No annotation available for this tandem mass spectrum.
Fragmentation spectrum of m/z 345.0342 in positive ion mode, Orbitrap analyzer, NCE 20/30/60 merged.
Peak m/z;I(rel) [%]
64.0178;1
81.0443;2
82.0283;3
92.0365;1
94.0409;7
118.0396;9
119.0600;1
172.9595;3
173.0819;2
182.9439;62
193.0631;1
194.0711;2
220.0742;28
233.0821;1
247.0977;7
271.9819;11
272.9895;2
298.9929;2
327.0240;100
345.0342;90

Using [M+H]+, the arithmetic 345.0342 - 1.0073 gives 344.0269 Da for M.
Allowing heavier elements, C15H13BrN4O fits at -1.0 ppm (RDBE 11).
Major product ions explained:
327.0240 C15H12BrN4+, loss of water (H2O)
247.0977 C15H11N4+, loss of BrH3O
220.0742 C13H8N4+, loss of C2H6BrO
182.9439 C7H4BrO+, loss of C8H10N4
118.0396 C6H4N3+, loss of C9H10BrNO
Fragment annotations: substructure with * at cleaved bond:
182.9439 *C(=O)c1ccccc1Br
118.0396 *c1nc2c(*)cccn2n1
Our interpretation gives 2-BROMO-N-{2-ETHYL-[1,2,4]TRIAZOLO[1,5-A]PYRIDIN-8-YL}BENZAMIDE (C15H13BrN4O): CCc1nc2c(NC(=O)c3ccccc3Br)cccn2n1
